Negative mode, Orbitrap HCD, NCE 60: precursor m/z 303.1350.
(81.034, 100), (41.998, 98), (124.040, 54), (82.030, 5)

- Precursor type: [M-H]-
- Best-fit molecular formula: C16H20N2O4
- Determine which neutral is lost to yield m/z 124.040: C10H13NO2
- What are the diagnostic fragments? 41.998 = cyanate
- Which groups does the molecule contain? amide, furan
- Inferred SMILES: c1coc(C)c1C(=O)NCCCCNC(=O)c1ccoc1C
- Annotated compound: 2-methyl-N-{4-[(2-methyl-3-furoyl)amino]butyl}-3-furamide
